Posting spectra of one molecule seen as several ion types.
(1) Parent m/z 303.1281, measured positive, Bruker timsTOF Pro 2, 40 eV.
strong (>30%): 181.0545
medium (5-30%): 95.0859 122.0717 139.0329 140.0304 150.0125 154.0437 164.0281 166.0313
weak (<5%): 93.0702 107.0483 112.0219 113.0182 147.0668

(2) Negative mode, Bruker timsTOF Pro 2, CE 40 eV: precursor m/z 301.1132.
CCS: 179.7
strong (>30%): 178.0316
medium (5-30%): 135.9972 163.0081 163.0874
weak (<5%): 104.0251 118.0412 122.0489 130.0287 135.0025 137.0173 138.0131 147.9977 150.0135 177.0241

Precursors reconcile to 302.1208 from 303.1281 as [M+H]+, 302.1205 from 301.1132 as [M-H]-.
Formula	C15H18N4OS
Fragments	from the [M-H]- precursor, 178.0316 C9H8NOS-; 177.0241 C7H5N4S-; 163.0081 C6H3N4S-; 147.9977 C6H2N3S-
Smiles	C=CCC(CC=C)C(=O)Nc1nc(-c2cnn(C)c2)cs1
